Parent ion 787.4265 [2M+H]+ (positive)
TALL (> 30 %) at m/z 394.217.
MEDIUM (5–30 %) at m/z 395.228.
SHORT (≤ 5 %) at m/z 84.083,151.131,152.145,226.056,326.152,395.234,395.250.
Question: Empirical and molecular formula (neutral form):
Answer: C20H31N3O3S
Question: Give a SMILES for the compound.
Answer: CNS(=O)(=O)c1cc(C(=O)NC2CCN(C3CCCC3)CC2)cc(C)c1C
Question: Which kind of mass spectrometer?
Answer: Bruker timsTOF Pro 2
Question: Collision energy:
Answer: 60 eV
Question: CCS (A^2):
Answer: 288.1
